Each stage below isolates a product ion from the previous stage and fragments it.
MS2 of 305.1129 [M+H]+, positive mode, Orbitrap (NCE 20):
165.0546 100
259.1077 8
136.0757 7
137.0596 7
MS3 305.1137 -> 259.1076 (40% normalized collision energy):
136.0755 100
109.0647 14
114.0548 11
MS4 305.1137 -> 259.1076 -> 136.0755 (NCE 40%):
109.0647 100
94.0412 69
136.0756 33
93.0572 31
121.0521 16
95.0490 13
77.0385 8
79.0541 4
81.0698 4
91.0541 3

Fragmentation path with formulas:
C15H17N2O5+ -(CH2O2)-> C14H15N2O3+ -(C6H5NO2)-> C8H10NO+
- Which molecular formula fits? C15H16N2O5
- Predicted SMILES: o1nc(CC(=O)NC(C(=O)O)c2ccc(OC)cc2)cc1C
